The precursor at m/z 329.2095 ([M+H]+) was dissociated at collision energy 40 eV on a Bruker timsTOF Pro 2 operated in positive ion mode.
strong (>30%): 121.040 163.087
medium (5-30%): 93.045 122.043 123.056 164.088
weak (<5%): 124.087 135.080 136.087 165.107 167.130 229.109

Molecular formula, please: C17H24N6O. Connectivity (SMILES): CC(C)Nc1ccc(C(=O)N2CCN(c3cnn(C)c3)CC2)cn1.
